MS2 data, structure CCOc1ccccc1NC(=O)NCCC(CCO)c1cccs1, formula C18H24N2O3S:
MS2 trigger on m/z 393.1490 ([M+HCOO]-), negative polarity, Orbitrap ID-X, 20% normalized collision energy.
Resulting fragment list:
44.9976  100%;
136.0760  3%;
210.0583  43%;
347.1424  6% C18H23N2O3S-
